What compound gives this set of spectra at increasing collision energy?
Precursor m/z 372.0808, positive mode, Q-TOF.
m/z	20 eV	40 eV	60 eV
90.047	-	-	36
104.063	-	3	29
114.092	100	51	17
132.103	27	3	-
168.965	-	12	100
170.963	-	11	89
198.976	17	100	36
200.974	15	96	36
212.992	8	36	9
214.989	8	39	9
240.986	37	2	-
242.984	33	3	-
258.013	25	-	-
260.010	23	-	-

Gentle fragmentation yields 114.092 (C6H12NO+) as the main ion, while stronger fragmentation makes 168.965 (C7H6Br+) the main ion.
adduct	[M+H]+
formula	C16H22BrNO4
smiles	COc1ccc(Br)cc1CCC(=O)NC(C)(C)CCC(=O)O
name	4-[3-(5-bromo-2-methoxyphenyl)propanamido]-4-methylpentanoic acid
